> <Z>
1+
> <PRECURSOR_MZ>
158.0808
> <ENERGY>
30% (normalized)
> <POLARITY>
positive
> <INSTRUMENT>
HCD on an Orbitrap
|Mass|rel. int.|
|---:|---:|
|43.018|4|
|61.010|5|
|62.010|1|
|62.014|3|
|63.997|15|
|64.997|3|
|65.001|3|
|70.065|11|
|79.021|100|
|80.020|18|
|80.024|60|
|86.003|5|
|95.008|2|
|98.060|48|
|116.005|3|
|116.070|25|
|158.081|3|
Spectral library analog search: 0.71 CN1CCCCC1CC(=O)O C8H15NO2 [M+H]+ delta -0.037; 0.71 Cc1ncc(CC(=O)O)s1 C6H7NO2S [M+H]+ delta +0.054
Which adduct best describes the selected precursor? [M+H]+
Possible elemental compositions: C7H11NO3 (-2.4 ppm)
What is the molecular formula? C7H11NO3
Write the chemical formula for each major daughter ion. 116.070 C5H10NO2+, 98.060 C5H8NO+, 70.065 C4H8N+, 43.018 C2H3O+
Structure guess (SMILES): CC(=O)N1CCC(C(=O)O)C1
